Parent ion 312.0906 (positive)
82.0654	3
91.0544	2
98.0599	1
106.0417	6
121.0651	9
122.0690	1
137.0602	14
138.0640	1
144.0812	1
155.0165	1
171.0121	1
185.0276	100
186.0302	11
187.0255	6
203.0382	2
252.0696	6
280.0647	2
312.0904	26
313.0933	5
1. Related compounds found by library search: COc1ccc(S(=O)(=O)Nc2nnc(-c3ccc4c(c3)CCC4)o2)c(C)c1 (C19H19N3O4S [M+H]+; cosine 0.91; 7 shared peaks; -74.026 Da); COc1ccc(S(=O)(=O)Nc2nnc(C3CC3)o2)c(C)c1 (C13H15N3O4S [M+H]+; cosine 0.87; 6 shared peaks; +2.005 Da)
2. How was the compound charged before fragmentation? [M+H-CH3OH]+
3. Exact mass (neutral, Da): 343.1090
4. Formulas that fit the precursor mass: C15H21NO6S (+1.7 ppm), C10H19F2N5O4S (-8.9 ppm), C19H21NOS2 (+9.0 ppm); 68 CHNOPSFCl formulas within 10 ppm
5. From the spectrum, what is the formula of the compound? C15H21NO6S
6. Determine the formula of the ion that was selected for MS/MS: C14H18NO5S+
7. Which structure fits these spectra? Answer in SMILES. COCc1ccc(OC)c(S(=O)(=O)N2CCCCC2C(=O)O)c1
8. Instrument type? Bruker timsTOF Pro 2
9. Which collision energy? 20 eV
10. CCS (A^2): 162.6
